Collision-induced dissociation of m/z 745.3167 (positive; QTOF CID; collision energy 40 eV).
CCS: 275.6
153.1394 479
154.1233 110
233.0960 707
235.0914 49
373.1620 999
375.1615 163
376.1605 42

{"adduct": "[2M+H]+", "formula": "C17H28N2O3S2", "groups": "lactam; sulfonamide; thiophene", "smiles": "CC(C)(C)c1ccc(S(=O)(=O)NCCCN2CCCCCC2=O)s1"}
